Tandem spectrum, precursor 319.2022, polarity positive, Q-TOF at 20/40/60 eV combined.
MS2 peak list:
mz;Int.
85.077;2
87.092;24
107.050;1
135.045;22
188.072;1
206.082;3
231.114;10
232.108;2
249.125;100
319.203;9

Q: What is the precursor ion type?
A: [M+H]+
Q: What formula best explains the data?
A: C18H26N2O3
Q: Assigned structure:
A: O=C(Cc1cccc(C(=O)O)c1)N1CCN(C(C)(C)CC)CC1
Q: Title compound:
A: 3-{2-[4-(2-methylbutan-2-yl)piperazin-1-yl]-2-oxoethyl}benzoic acid
